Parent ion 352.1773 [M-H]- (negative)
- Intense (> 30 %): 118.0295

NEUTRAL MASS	353.1852
FORMULA	C19H23N5O2
FRAGMENTS	118.0295 C7H4NO-
GROUPS	methoxy, tertiary amine, nitrile, benzene ring, pyrrolidine
NAME	2-{2-[(2S,4R)-2-(3-cyclopropyl-1H-1,2,4-triazol-5-yl)-4-methoxypyrrolidin-1-yl]ethoxy}benzonitrile
SMILES	COC1CC(c2nc(C3CC3)n[nH]2)N(CCOc2ccccc2C#N)C1
INSTRUMENT	Bruker timsTOF Pro 2
COLLISION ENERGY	20 eV
CCS	274.9
